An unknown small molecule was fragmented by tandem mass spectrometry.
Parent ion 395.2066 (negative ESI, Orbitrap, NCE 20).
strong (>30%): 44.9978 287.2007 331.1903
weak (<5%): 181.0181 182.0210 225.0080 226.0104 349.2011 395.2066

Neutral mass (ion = [M+HCOO]-): 395.2066 - 44.9982 = 350.2084 Da.
Against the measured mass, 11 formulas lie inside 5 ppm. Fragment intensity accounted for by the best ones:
C14H31N4O4P +0.3 ppm, 97%
C21H31FOS +1.2 ppm, 98%
C20H30O5 -2.6 ppm, 98%
Parsimony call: C20H30O5 (-2.6 ppm, RDBE 6) beats C21H31FOS, which covers the fragments equally but needs more heteroatom kinds.
Diagnostic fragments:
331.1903 C20H27O4-, loss of CH4O3
287.2007 C19H27O2-, loss of C2H4O5
44.9978 CHO2-, loss of C20H30O5
The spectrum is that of Andrographolide, C20H30O5, SMILES C=C1CCC2C(C)(CO)C(O)CCC2(C)C1CC=C1C(=O)OCC1O.
NP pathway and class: Terpenoids / Diterpenoids / Labdane diterpenoids
Which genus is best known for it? Andrographis
